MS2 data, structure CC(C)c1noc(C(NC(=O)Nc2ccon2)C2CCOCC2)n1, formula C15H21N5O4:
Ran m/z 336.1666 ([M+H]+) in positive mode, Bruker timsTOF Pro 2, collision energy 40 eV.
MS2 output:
{"peaks": [[67.0555, 2, "C5H7+"], [79.0548, 6, "C6H7+"], [84.0818, 3, "C5H10N+"], [85.0408, 13, "C3H5N2O+"], [96.0817, 4, "C6H10N+"], [97.0657, 72, "C6H9O+"], [109.0764, 4, "C6H9N2+"], [111.0195, 100, "C4H3N2O2+"], [113.0715, 8, "C5H9N2O+"], [114.0920, 42, "C6H12NO+"]]}
